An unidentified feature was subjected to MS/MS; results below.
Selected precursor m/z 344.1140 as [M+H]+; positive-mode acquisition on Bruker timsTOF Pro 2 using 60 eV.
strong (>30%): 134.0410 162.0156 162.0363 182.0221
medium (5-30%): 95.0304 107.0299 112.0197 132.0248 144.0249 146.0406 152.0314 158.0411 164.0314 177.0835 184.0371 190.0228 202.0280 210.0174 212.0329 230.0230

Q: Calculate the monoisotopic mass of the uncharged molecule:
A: 343.1056
Q: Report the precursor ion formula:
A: C14H14F4N5O+
Q: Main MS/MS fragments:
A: 190.0228 C6H3F3N3O+
Q: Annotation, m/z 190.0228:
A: C6H3F3N3O+
Q: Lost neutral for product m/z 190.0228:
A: C8H11FN2
Q: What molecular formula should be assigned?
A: C14H13F4N5O
Q: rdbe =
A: 9
Q: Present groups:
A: amide; secondary amine; benzene ring; piperazine; trifluoromethyl; aryl fluoride
Q: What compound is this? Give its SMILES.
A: O=C(c1nnn(-c2ccccc2F)c1C(F)(F)F)N1CCNCC1
